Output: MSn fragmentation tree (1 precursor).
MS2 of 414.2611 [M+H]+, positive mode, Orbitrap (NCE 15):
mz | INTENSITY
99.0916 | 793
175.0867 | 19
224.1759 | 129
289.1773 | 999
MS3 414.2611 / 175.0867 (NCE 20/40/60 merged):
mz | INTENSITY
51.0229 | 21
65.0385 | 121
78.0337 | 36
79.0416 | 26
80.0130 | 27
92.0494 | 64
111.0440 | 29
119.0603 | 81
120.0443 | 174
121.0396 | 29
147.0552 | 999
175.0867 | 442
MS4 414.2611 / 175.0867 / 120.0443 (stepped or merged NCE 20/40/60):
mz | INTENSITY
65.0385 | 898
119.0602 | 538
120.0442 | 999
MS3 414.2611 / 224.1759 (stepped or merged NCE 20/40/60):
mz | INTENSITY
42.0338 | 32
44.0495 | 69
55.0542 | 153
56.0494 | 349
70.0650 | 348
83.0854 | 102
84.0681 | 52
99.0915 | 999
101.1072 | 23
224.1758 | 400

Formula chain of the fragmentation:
C21H32N7O2+, minus C9H10N4O gives C12H22N3O+
Formula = C21H31N7O2
Smiles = CCOc1ccc(-n2nnnc2CN2CCN(C(=O)NC3CCCCC3)CC2)cc1
